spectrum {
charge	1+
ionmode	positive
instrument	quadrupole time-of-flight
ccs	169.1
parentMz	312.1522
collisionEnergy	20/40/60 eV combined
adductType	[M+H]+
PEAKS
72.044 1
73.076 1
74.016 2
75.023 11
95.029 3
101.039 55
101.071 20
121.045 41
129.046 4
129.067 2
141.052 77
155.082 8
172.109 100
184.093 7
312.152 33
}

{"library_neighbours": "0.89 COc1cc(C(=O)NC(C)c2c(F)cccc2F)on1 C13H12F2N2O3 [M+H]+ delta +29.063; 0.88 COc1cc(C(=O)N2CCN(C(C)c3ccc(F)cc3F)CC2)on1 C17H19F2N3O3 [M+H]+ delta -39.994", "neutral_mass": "311.1445", "candidate_formulas": "C17H23ClFNO (-1.0 ppm), C15H19F2N3O2 (+1.3 ppm), C12H20F3N3O3 (-2.4 ppm); 27 CHNOPSFCl formulas within 10 ppm", "formula": "C15H19F2N3O2", "smiles": "CC(c1cc(F)ccc1F)N(C)CC(=O)N1CCNC(=O)C1"}
